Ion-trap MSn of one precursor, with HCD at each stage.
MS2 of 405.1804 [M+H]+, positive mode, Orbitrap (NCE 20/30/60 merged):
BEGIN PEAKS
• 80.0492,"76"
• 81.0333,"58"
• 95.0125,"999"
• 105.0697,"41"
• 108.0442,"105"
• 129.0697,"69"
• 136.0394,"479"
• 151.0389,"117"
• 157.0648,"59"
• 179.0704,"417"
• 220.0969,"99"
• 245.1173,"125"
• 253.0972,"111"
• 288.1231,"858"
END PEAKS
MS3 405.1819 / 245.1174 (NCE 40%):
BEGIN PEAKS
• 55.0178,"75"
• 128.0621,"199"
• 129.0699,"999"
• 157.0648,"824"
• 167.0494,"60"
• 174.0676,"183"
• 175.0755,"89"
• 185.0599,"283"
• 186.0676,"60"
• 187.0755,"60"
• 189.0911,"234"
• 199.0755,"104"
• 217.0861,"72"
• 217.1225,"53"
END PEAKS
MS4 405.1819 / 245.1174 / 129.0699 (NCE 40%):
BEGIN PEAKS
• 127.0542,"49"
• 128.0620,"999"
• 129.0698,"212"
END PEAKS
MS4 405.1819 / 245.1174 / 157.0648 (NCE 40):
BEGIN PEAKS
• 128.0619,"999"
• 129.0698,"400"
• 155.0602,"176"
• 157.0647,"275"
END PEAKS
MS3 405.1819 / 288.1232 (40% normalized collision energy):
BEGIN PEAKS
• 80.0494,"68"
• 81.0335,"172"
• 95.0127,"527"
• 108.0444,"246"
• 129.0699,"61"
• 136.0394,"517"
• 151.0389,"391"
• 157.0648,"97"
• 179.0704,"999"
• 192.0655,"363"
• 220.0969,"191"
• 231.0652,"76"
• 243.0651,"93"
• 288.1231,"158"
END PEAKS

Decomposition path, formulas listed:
C24H25N2O4+, minus C8H7N gives C16H18NO4+
{"formula": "C24H24N2O4", "smiles": "CCOc1ccc(C(CNC(=O)c2ccco2)c2c[nH]c3ccccc23)cc1OC"}
